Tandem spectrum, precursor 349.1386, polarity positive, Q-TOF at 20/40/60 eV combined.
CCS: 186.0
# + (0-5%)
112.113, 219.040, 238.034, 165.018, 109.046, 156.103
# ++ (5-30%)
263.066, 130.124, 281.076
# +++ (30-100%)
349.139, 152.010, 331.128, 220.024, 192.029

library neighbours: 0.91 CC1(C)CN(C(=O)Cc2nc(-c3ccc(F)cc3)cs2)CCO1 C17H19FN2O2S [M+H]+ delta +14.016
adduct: [M+H]+
candidate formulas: C18H21FN2O2S (+1.6 ppm), C8H22F2N8OS2 (-3.7 ppm), C10H17F5N6O2 (-5.7 ppm); 87 CHNOPSFCl formulas within 10 ppm
formula: C18H21FN2O2S
fragments: 331.128 C18H20FN2OS+, 220.024 C11H7FNOS+, 192.029 C10H7FNS+
smiles: CCC1(C)CN(C(=O)Cc2nc(-c3ccc(F)cc3)cs2)CCO1
name: 1-(2-ethyl-2-methylmorpholin-4-yl)-2-[4-(4-fluorophenyl)-1,3-thiazol-2-yl]ethan-1-one
